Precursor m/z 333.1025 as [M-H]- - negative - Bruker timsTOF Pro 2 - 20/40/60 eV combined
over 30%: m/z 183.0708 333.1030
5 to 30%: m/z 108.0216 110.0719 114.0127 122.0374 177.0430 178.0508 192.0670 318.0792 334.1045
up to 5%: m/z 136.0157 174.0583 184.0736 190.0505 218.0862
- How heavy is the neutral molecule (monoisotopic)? 334.1100
- The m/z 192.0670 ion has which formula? C10H10NO3-
- Which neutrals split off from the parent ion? CH3 (a methyl radical) to 318.0792
- Which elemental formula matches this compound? C15H18N4O3S
- What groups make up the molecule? amide; phenol; methoxy; aniline nitrogen; benzene ring; piperazine
- Structure, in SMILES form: COc1cccc(C(=O)N2CCN(c3nnc(C)s3)CC2)c1O
- Compound: 2-methoxy-6-[4-(5-methyl-1,3,4-thiadiazol-2-yl)piperazine-1-carbonyl]phenol
